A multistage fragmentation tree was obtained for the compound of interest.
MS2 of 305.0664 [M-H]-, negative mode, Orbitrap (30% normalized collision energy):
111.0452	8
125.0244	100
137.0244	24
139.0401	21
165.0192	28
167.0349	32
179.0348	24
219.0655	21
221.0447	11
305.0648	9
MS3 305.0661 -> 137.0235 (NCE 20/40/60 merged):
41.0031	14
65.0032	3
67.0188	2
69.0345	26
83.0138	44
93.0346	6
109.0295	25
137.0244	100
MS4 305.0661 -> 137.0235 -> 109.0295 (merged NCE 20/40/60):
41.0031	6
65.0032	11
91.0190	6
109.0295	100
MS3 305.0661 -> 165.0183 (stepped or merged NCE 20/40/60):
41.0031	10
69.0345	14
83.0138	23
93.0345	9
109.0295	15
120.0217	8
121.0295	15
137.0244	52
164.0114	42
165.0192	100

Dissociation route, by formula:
C15H13O7- -(C8H8O4)-> C7H5O3- -(CO)-> C6H5O2-
C15H13O7- -(C7H8O3)-> C8H5O4-
Which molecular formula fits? C15H14O7. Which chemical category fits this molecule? Flavonoids / Flavans. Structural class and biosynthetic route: Shikimates and Phenylpropanoids > Flavonoids > Flavan-3-ols. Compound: (+)-epigallocatechin. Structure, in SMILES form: Oc1cc(O)c2c(c1)OC(c1cc(O)c(O)c(O)c1)C(O)C2. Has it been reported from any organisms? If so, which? Camellia sinensis, Vitis vinifera, Acacia mearnsii and others.
